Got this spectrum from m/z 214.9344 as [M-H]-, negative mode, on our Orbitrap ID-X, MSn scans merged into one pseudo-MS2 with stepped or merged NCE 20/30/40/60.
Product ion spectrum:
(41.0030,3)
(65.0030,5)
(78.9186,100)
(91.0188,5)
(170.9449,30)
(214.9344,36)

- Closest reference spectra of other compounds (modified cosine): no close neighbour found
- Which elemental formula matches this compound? C7H5BrO3
- Which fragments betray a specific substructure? 78.9186 = bromide
- Annotation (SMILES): O=C(O)c1ccc(Br)c(O)c1
- Compound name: 4-Bromo-3-hydroxybenzoic acid
